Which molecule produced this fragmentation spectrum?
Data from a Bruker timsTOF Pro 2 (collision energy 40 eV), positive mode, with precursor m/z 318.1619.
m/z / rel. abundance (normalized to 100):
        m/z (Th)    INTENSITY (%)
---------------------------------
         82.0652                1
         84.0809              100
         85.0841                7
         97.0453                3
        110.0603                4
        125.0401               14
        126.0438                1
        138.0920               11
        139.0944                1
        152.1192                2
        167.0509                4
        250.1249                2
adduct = [M+H]+
formula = C17H20FN3O2
smiles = O=C(CCOc1ccccc1F)N1CCCC(n2cccn2)C1
name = 3-(2-fluorophenoxy)-1-[3-(1H-pyrazol-1-yl)piperidin-1-yl]propan-1-one
